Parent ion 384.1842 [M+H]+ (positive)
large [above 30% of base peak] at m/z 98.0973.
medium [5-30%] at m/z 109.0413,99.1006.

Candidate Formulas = C20H22FN5O2 (+3.1 ppm), C20H30FNOS2 (+4.3 ppm), C17H26ClF4N3 (+4.7 ppm), C13H27FN5O5P (+9.2 ppm); 63 CHNOPSFCl formulas within 10 ppm
Formula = C20H22FN5O2
Fragments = 98.0973 C6H12N+
Smiles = Cn1cc(-c2nc(C3CCCCCN3C(=O)Cc3cccc(F)c3)no2)cn1
Instrument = Bruker timsTOF Pro 2
Collision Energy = 40 eV
Ccs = 187.8
